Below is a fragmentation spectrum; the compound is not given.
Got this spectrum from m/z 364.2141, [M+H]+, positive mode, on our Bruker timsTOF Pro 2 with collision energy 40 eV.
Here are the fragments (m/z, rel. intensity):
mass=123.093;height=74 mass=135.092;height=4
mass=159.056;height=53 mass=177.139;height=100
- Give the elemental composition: C21H25N5O
- Best-matching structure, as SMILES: Cn1nc(C(=O)N2CC(C)(C)C2c2nccn2CC2CC2)c2ccccc21
- Proposed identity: 3-{2-[1-(cyclopropylmethyl)-1H-imidazol-2-yl]-3,3-dimethylazetidine-1-carbonyl}-1-methyl-1H-indazole
